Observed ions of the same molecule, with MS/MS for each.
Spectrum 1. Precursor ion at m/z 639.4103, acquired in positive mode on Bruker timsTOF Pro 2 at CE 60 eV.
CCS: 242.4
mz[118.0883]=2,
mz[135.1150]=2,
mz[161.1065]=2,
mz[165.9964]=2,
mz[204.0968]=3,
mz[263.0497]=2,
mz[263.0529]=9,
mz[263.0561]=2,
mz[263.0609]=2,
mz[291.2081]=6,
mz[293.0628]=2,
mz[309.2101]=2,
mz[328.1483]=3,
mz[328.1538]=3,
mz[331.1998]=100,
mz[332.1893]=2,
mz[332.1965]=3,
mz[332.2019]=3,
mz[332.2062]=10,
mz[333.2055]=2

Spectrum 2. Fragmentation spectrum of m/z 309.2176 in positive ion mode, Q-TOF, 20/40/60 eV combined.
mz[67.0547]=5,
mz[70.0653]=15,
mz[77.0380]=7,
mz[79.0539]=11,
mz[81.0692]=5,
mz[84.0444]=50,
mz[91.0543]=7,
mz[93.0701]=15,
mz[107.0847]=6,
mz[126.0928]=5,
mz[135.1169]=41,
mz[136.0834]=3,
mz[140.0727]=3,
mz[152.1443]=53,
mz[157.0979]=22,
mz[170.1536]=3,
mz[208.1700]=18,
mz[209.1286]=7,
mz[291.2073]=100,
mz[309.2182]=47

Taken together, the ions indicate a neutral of 308.2105 from 639.4103 as [2M+Na]+, 308.2103 from 309.2176 as [M+H]+.
Formula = C17H28N2O3
Fragments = from the [2M+Na]+ precursor, 331.1998 C17H28N2NaO3+
Smiles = CC(C(=O)N1CCCC1C1CCCCC1O)C1CCC(=O)N1
